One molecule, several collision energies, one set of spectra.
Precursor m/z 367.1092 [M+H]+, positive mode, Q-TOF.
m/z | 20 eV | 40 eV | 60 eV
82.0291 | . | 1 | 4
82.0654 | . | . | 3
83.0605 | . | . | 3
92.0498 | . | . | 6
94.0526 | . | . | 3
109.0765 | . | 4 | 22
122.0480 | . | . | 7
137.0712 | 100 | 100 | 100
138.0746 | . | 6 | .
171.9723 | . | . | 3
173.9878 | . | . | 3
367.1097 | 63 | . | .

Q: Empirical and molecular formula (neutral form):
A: C17H20Cl2N4O
Q: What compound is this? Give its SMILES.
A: n1c(CC)c(C(=O)NC2CCN(c3ccc(Cl)cc3Cl)C2)cn1C
